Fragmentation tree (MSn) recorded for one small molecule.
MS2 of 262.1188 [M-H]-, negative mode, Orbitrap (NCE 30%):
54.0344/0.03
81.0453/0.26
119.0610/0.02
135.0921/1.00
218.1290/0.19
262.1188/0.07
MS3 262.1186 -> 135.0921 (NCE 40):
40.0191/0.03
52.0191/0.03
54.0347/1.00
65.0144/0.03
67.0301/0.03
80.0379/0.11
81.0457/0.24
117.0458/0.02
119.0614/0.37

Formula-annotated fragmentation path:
C13H16N3O3- -(C5H5NO3)-> C8H11N2-
Neutral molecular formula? C13H17N3O3
Give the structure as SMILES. Cn1nccc1C1C(C(=O)O)CCC(=O)N1C1CC1
